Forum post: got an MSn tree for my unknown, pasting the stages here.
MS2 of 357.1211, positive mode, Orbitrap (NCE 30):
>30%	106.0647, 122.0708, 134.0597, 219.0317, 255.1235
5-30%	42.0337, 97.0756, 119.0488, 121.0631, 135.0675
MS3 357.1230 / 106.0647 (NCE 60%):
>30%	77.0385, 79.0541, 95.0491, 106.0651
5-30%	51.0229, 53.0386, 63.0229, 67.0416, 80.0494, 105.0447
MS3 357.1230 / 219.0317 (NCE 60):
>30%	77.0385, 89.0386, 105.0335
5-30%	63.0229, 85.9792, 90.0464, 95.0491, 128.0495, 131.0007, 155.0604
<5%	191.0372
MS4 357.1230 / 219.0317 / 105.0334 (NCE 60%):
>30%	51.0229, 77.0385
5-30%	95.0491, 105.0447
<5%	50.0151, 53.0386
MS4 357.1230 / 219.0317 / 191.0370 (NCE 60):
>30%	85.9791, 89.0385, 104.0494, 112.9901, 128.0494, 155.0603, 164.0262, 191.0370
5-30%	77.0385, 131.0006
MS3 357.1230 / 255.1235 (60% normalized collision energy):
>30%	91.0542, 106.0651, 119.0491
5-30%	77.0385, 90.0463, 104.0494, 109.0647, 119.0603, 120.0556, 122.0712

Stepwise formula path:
C17H18ClN6O+, minus C10H10ClN5O gives C7H8N+
C17H18ClN6O+, minus C6H10N4 gives C11H8ClN2O+, minus C4H3ClN2 gives C7H5O+
C17H18ClN6O+, minus C6H10N4 gives C11H8ClN2O+, minus CO gives C10H8ClN2+
C17H18ClN6O+, minus C3H3ClN2 gives C14H15N4O+
{"adduct": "[M+H]+", "formula": "C17H17ClN6O", "smiles": "Cc1nn(C)cc1C=NNC(=O)c1ccc(Cn2cc(Cl)cn2)cc1"}
